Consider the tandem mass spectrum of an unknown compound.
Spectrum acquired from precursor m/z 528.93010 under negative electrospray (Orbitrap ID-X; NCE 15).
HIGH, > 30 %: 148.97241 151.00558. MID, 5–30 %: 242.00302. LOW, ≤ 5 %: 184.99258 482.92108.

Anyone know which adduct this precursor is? [M+HCOO]-
Mass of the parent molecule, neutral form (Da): 483.9318
Elemental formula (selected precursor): C19H15BrClN2O5S2-
Molecular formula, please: C18H14BrClN2O3S2
Double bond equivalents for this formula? 12
What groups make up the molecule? sulfone; aniline nitrogen; thioether; benzene ring; aryl chloride; aryl bromide
Output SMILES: O=C(N=C1SC2CS(=O)(=O)CC2N1c1ccc(Cl)cc1)c1ccc(Br)cc1
